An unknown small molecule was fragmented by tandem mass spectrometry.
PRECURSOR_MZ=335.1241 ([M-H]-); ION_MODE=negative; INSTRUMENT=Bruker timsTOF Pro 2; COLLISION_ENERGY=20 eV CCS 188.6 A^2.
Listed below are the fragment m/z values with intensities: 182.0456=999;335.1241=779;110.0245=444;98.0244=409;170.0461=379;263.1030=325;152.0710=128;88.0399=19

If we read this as [M-H]-, the neutral should be 335.1241 + 1.0073 = 336.1314 Da.
Accurate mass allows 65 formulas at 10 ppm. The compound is C16H20N2O6 (-2.3 ppm, 8 rings plus double bonds).
Fragment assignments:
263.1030 C13H15N2O4-, loss of C3H4O2
182.0456 C8H8NO4-, loss of C8H11NO2
170.0461 C7H8NO4-, loss of C9H11NO2
152.0710 C8H10NO2-, loss of C8H9NO4
110.0245 C5H4NO2-, loss of C11H15NO4
98.0244 C4H4NO2-, loss of C12H15NO4
Which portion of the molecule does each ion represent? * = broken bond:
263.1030 *NC(=O)C1CC(=O)N(c2cc(OC)cc(OC)c2)C1
182.0456 *CC(CC(*)=O)C(=O)NCCC(=O)O
170.0461 *C(=O)CC(*)C(=O)NCCC(=O)O
152.0710 *N(*)c1cc(OC)cc(OC)c1
We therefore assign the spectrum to O=C1CC(C(=O)NCCC(=O)O)CN1c1cc(OC)cc(OC)c1, a compound of formula C16H20N2O6.
